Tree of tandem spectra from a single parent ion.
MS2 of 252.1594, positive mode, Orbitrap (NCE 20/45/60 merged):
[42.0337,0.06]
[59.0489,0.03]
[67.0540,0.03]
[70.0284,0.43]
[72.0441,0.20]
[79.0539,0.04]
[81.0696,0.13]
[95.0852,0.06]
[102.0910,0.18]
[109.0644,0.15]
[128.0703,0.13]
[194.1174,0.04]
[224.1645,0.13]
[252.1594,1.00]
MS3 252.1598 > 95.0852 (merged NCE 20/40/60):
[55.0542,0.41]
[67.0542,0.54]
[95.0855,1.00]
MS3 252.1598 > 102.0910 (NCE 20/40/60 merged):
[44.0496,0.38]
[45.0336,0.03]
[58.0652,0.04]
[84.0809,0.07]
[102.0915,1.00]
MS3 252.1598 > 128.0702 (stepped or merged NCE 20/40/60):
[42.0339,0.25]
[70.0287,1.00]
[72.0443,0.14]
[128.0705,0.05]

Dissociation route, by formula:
C14H22NO3+ -(C7H11NO3)-> C7H11+
C14H22NO3+ -(C9H10O2)-> C5H12NO+
C14H22NO3+ -(C8H12O)-> C6H10NO2+
1. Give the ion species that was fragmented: [M+H-H2O]+
2. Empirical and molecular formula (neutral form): C14H23NO4
3. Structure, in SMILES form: CC1COCCN1C(=O)CC1(CC(=O)O)CCCC1
